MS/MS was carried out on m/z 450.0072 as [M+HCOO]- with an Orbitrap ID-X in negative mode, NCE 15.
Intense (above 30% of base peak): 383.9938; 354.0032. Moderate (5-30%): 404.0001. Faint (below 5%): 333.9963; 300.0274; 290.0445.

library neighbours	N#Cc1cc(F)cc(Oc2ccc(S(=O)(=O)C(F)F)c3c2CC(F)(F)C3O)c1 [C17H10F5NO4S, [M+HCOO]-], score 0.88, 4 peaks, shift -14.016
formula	C16H8F5NO4S
precursor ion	C17H9F5NO6S-
smiles	N#Cc1cc(F)cc(Oc2ccc3c(c2C(F)F)C(O)C(F)(F)S3(=O)=O)c1
name	HIF-2alpha-IN-1
